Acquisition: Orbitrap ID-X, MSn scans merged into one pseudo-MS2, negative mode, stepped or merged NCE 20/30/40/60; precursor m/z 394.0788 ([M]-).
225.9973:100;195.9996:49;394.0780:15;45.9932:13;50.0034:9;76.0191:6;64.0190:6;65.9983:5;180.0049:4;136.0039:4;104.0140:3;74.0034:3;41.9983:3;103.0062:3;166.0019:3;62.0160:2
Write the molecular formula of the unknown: C18H12N5O6. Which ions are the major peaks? 225.9973 C6H2N4O6-; 195.9996 C6H2N3O5-; 180.0049 C6H2N3O4-; 45.9932 NO2-. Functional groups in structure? aniline nitrogen, nitro, benzene ring. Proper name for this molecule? 1,1-Diphenyl-2-picrylhydrazyl. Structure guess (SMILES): O=[N+]([O-])c1cc([N+](=O)[O-])c([N]N(c2ccccc2)c2ccccc2)c([N+](=O)[O-])c1.
